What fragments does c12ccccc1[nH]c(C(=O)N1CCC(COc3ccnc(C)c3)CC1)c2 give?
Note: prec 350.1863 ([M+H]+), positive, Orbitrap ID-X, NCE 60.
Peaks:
98.096 ... 100 C6H12N+
110.060 ... 11 C6H8NO+
144.044 ... 18 C9H6NO+
